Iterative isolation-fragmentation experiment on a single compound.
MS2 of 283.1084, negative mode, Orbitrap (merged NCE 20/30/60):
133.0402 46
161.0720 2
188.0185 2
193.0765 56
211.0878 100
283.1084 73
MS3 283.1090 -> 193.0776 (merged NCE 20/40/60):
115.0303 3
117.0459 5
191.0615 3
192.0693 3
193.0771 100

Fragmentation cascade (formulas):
C16H15N2O3- -(C3H6O3)-> C13H9N2-
- Anyone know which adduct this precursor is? [M-H]-
- Provide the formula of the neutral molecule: C16H16N2O3
- Name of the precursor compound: N-[2-(2-methoxyacetamido)phenyl]benzamide
- What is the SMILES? COCC(=O)Nc1ccccc1NC(=O)c1ccccc1
